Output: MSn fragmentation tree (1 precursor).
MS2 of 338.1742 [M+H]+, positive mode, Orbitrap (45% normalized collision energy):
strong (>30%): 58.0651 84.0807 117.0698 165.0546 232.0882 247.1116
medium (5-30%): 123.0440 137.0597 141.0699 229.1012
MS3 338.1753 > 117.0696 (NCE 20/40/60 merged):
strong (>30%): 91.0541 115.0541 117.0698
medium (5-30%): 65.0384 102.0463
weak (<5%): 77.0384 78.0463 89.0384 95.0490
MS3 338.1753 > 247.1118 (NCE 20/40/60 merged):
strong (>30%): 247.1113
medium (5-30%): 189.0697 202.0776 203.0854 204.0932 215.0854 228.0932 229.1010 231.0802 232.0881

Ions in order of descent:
C21H24NO3+ -(C12H15NO3)-> C9H9+
C21H24NO3+ -(C3H9NO2)-> C18H15O+
1. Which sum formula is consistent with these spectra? C21H23NO3
2. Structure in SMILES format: CN(C)CCC=C1c2ccccc2COc2ccc(CC(=O)O)cc21
3. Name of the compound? Olopatadine
